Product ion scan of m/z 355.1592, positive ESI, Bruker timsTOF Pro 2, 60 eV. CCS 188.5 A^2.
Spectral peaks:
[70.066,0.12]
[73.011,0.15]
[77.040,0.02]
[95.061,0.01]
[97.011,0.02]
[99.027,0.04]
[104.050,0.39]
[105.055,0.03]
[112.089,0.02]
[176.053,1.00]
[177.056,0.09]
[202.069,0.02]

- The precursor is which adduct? [M+H]+
- Neutral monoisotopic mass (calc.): 354.1514
- Formula, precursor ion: C19H23N4OS+
- MS2 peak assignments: 176.053 C10H10NS+; 70.066 C4H8N+
- What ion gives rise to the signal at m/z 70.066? C4H8N+
- Interpret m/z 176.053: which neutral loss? C9H13N3O
- Molecular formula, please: C19H22N4OS
- From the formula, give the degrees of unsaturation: 11
- Functional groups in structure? tertiary amine, benzene ring, thiazole
- Predicted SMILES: Cc1nc(-c2ccccc2)sc1C(C)N(C)Cc1noc(C2CC2)n1
